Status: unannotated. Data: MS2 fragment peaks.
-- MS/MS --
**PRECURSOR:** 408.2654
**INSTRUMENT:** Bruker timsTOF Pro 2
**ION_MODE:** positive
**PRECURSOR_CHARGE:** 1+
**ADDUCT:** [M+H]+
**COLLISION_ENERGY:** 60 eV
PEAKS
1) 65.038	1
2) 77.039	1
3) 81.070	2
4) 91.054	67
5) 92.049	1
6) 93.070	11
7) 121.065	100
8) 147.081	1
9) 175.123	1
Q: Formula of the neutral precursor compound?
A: C25H33N3O2
Q: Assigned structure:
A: COc1ccccc1C1(C(=O)NC2CCN(Cc3ccncc3)CC2)CCCCC1
